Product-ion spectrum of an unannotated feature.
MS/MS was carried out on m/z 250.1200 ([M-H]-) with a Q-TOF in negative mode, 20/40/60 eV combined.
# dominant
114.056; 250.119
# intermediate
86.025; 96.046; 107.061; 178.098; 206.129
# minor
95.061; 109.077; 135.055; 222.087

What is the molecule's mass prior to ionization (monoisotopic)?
251.1270
Looking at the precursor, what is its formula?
C12H16N3O3-
Which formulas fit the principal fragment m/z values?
114.056 C5H8NO2-, 96.046 C5H6NO-, 86.025 C3H4NO2-
m/z 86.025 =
C3H4NO2-
Precursor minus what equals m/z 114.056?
C7H8N2O
Chemical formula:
C12H17N3O3
IHD?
6
Contained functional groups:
carboxylic acid; amide; pyrazole
In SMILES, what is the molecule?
C1CCC1(NC(=O)Cn1nc(C)cc1C)C(=O)O
